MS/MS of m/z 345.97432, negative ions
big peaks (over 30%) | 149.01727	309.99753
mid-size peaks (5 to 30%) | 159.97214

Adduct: [M+Cl]-. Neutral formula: C13H11Cl2N3S. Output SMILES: c1ncccc1CN=C(S)Nc1ccc(Cl)c(Cl)c1. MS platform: Orbitrap ID-X. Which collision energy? 20% (normalized).
